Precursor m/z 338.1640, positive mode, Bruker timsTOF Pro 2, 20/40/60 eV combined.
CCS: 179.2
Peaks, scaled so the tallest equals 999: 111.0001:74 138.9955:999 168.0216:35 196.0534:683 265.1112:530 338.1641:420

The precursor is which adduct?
[M+H]+
Elemental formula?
C17H24ClN3O2
Top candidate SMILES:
CN(C)C(=O)C1CCCN1CCCNC(=O)c1ccccc1Cl
